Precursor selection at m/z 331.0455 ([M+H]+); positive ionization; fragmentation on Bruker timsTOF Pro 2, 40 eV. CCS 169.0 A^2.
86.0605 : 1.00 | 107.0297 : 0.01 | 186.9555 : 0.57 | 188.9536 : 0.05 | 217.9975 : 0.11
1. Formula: C13H16BrFN2O2
2. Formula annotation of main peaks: 217.9975 C8H10BrFN+, 186.9555 C7H5BrF+, 86.0605 C4H8NO+
3. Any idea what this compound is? N-[(5-bromo-2-fluorophenyl)methyl]-N-methylmorpholine-3-carboxamide
4. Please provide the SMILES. CN(Cc1cc(Br)ccc1F)C(=O)C1COCCN1
